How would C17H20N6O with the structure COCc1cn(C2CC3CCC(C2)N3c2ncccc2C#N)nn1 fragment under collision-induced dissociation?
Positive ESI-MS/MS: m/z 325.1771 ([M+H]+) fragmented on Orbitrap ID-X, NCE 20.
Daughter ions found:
325.1765:44[C17H21N6O+] 265.1449:254 212.1184:999[C13H14N3+] 156.0555:66[C9H6N3+] 120.0555:79[C6H6N3+] 93.0697:59[C7H9+]
